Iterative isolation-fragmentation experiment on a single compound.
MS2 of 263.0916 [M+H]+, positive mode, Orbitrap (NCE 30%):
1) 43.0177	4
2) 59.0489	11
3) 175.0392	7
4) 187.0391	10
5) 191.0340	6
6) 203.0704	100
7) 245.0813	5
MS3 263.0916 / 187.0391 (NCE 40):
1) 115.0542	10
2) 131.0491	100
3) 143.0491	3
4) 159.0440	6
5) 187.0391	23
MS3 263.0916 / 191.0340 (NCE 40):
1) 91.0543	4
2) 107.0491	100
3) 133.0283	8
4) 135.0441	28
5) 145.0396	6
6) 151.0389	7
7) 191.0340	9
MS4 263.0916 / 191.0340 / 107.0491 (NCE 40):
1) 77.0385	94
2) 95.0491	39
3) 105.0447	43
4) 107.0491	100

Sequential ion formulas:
C14H15O5+, minus C3H8O2 gives C11H7O3+
C14H15O5+, minus C4H8O gives C10H7O4+
- Molecular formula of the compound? C14H14O5
- To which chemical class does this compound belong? Pyranocoumarins
- Output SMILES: CC1(C)Oc2ccc3ccc(=O)oc3c2C(O)C1O
- Exam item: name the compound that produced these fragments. Khellactone
- Usual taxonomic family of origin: Apiaceae
